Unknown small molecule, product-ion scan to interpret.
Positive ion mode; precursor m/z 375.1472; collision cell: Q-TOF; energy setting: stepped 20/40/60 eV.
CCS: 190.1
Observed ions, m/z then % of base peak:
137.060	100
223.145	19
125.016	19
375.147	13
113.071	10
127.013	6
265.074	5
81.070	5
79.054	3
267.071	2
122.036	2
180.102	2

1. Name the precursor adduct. [M+H]+
2. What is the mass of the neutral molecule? 374.1397
3. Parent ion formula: C20H24ClN2O3+
4. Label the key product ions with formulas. 223.145 C12H19N2O2+, 137.060 C8H9O2+, 125.016 C7H6Cl+
5. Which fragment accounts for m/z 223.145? C12H19N2O2+
6. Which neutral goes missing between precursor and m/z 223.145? C8H5ClO
7. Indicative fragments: 125.016 = chlorobenzyl
8. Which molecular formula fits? C20H23ClN2O3
9. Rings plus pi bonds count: 10
10. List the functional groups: amide; benzene ring; piperazine; furan; aryl chloride
11. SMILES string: CCc1oc(C(=O)N2CCN(C(=O)Cc3ccccc3Cl)CC2)cc1C
